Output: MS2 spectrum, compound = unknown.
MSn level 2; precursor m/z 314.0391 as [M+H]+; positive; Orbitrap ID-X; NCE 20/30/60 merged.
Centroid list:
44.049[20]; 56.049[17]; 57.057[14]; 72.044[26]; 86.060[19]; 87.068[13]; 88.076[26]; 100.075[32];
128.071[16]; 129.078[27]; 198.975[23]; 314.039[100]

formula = C13H16BrNO3
smiles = Cc1ccc(OCC(=O)N2CCOCC2)c(Br)c1
